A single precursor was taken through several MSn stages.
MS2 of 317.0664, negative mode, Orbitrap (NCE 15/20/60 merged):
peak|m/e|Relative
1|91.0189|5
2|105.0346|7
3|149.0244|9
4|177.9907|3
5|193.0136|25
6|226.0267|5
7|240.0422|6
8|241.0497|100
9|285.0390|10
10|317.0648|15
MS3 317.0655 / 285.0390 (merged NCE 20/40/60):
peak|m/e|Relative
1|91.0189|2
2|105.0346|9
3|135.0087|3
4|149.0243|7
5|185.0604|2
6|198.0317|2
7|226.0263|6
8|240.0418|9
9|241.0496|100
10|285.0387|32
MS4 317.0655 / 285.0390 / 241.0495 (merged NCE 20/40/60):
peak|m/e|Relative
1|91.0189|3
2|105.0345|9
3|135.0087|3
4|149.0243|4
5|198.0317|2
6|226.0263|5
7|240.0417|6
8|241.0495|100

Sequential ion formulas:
C16H13O7-, minus CH4O gives C15H9O6-, minus CO2 gives C14H9O4-
1. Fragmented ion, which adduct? [M-H]-
2. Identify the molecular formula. C16H14O7
3. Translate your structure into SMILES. COC(=O)c1cc(O)cc(O)c1C(=O)c1c(O)cc(C)cc1O
4. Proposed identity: methyl 2-(2,6-dihydroxy-4-methylbenzoyl)-3,5-dihydroxybenzoate
5. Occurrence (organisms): Aspergillus wentii
